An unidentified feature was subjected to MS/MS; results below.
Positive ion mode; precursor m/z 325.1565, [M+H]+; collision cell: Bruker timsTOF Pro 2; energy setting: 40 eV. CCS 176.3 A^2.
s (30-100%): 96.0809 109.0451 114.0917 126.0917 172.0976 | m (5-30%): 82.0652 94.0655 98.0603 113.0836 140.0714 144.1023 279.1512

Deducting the [M+H]+ adduct from the precursor gives 325.1565 - 1.0073 = 324.1492 Da.
A 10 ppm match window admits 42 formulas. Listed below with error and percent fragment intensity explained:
C9H21FN8O2S 0.0 ppm, 100%
C16H21FN2O4 +2.1 ppm, 100%
C10H22FN6O3P +5.3 ppm, 97%
C9H18F2N8O3 +6.9 ppm, 97%
Fragment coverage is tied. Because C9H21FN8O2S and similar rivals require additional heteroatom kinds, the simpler C16H21FN2O4 is chosen (+2.1 ppm; RDBE 7).
Major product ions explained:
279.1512 C15H20FN2O2+, loss of formic acid (or H2O + CO) (CH2O2)
172.0976 C8H14NO3+, loss of C8H8FNO
144.1023 C7H14NO2+, loss of C9H8FNO2
126.0917 C7H12NO+, loss of C9H10FNO3
114.0917 C6H12NO+, loss of C10H10FNO3
109.0451 C7H6F+, loss of C9H16N2O4; fluorobenzyl
98.0603 C5H8NO+, loss of C11H14FNO3
96.0809 C6H10N+, loss of C10H12FNO4
82.0652 C5H8N+, loss of C11H14FNO4
Putative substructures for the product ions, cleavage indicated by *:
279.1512 *C1(COC)CCCN1CC(=O)NCc1ccc(F)cc1
172.0976 *CN1CCCC1(COC)C(=O)O
126.0917 *CN1CCCC1(*)COC
114.0917 *N1CCCC1(*)COC
Top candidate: 1-({[(4-fluorophenyl)methyl]carbamoyl}methyl)-2-(methoxymethyl)pyrrolidine-2-carboxylic acid, C16H21FN2O4, SMILES COCC1(C(=O)O)CCCN1CC(=O)NCc1ccc(F)cc1
